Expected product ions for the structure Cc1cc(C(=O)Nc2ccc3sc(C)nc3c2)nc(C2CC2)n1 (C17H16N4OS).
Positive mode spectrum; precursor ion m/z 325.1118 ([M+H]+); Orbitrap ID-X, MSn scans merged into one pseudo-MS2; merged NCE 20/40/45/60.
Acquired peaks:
- INTENSE (over 30%): 106.0286 [C6H4NO+]	135.0915 [C8H11N2+]	150.0007	191.0272 [C9H7N2OS+]	325.1116 [C17H17N4OS+]
- MODERATE (5 to 30%): 68.0493	122.0058	133.0758 [C8H9N2+]
